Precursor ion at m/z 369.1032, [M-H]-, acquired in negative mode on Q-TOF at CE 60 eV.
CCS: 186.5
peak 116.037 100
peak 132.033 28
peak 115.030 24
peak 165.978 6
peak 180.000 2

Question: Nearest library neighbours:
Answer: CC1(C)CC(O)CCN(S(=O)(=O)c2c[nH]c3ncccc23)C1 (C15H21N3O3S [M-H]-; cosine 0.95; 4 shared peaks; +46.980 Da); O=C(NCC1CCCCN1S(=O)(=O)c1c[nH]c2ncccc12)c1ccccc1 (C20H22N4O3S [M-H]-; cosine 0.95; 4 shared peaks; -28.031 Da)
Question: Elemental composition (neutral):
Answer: C18H18N4O3S
Question: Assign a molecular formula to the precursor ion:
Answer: C18H17N4O3S-
Question: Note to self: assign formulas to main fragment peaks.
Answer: 115.030 C7H3N2-
Question: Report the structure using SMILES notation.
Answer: O=C(c1ccccc1)N1CCN(S(=O)(=O)c2c[nH]c3ncccc23)CC1
